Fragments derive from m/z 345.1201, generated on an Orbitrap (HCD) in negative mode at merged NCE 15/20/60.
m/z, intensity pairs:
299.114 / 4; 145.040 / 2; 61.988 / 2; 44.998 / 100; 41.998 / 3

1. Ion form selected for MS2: [M+HCOO]-
2. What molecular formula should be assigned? C15H16N4O3
3. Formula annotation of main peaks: 299.114 C15H15N4O3-
4. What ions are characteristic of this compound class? 41.998 = cyanate
5. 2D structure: c1cccc(-c2nnc(C(=O)N3CC(C(=O)NCC)C3)o2)c1
